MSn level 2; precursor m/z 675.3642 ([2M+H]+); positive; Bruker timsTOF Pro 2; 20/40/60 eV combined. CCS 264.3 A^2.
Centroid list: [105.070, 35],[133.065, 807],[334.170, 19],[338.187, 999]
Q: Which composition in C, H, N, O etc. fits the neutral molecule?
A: C20H23N3O2
Q: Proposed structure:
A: Cc1cccc(C(=O)N2CCC(C(=O)Nc3cccnc3)CC2)c1C
